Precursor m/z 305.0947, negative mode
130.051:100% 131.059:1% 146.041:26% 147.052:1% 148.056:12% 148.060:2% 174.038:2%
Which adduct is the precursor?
[M-H]-
Molecular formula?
C15H15FN2O4
Q: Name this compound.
3-[2-(6-fluoro-1H-indol-3-yl)acetamido]oxolane-3-carboxylic acid
Canonical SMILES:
O=C(Cc1c[nH]c2cc(F)ccc12)NC1(C(=O)O)CCOC1
Which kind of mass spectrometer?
Bruker timsTOF Pro 2
Which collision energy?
40 eV
Collision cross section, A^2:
175.2
